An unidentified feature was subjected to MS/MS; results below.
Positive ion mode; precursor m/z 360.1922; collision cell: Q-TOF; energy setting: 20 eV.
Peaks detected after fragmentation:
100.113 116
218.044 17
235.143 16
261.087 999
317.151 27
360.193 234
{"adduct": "[M+H]+", "formula": "C19H25N3O4", "smiles": "c1cc(C(=O)NC2CCCCC2)c(O)cc1NC(=O)C1CC(=O)N(C)C1", "name": "N-[4-(cyclohexylcarbamoyl)-3-hydroxyphenyl]-1-methyl-5-oxopyrrolidine-3-carboxamide"}
